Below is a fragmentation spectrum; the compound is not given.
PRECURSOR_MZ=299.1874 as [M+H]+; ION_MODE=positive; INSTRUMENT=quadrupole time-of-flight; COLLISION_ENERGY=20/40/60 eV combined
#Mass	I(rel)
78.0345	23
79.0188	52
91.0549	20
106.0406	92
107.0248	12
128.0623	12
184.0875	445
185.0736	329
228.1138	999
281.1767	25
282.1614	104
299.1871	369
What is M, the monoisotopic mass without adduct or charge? 298.1794
Can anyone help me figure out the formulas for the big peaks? 282.1614 C17H20N3O+, 228.1138 C13H14N3O+, 184.0875 C11H10N3+, 106.0406 C5H4N3+, 79.0188 C5H3O+
Which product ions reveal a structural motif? 91.0549 = benzyl/tropylium
Deduce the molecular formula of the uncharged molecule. C17H22N4O
Tentative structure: CC1(C)CN(C(=O)c2cc(Cc3ccccc3)n[nH]2)CCN1
